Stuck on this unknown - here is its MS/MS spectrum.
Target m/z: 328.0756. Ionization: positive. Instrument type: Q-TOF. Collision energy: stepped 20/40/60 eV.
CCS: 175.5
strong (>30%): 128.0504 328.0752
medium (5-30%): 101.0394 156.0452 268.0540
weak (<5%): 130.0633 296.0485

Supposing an [M+H]+ ion, M works out to 328.0756 - 1.0073 = 327.0683 Da.
Candidates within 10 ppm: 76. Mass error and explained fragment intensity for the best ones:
C9H13N9OS2 -0.4 ppm, 100%
C14H7F2N7O +0.9 ppm, 100%
C16H13N3O3S +1.7 ppm, 100%
Explained-intensity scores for C16H13N3O3S and C9H13N9OS2 are indistinguishable; the molecular formula is C16H13N3O3S (+1.7 ppm, RDBE 12).
Consistent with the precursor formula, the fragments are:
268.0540 C14H10N3OS+, loss of C2H4O2
156.0452 C10H6NO+, loss of C6H8N2O2S
128.0504 C9H6N+, loss of C7H8N2O3S
For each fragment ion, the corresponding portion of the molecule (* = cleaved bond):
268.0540 *Cc1csc(NC(=O)c2ccc3ccccc3n2)n1
156.0452 *C(=O)c1ccc2ccccc2n1
128.0504 *c1ccc2ccccc2n1
What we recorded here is methyl 2-[2-(quinoline-2-amido)-1,3-thiazol-4-yl]acetate, with formula C16H13N3O3S and SMILES COC(=O)Cc1csc(NC(=O)c2ccc3ccccc3n2)n1.
